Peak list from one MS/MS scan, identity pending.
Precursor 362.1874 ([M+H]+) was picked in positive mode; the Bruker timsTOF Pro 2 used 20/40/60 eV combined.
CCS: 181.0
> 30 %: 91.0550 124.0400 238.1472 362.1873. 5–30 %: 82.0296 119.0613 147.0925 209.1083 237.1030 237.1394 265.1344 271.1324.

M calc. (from [M+H]+): 362.1874 - 1.0073 = 361.1801 Da
Candidate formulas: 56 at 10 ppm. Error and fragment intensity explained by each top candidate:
C13H25FN7O2P +2.7 ppm, 100%
C22H23N3O2 +3.0 ppm, 100%
C12H21F2N9O2 +4.1 ppm, 100%
C14H27N5O4S +4.8 ppm, 95%
Tied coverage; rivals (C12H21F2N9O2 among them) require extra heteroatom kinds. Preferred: C22H23N3O2, +3.0 ppm, RDBE 13.
Annotated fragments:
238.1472 C16H18N2+, loss of C6H6NO2
147.0925 C9H11N2+, loss of C13H13NO2
124.0400 C6H6NO2+, loss of C16H18N2
91.0550 C7H7+, loss of C15H17N3O2; benzyl/tropylium
82.0296 C4H4NO+, loss of C18H20N2O
Substructures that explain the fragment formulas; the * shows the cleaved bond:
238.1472 *N1CCCN(Cc2ccccc2)c2ccccc21
147.0925 *N1CCCN(*)c2ccccc21
124.0400 *C(=O)c1c(C)noc1C
91.0550 *Cc1ccccc1
Verdict: Cc1noc(C)c1C(=O)N1CCCN(Cc2ccccc2)c2ccccc21 (formula C22H23N3O2).
